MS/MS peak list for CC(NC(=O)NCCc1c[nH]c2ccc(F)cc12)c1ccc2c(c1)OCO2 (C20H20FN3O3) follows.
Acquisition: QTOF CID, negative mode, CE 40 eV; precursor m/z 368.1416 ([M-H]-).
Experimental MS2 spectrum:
pic 134.0389 / 0.022
pic 147.0495 / 0.231
pic 160.0568 / 0.055
pic 177.0834 / 1.000
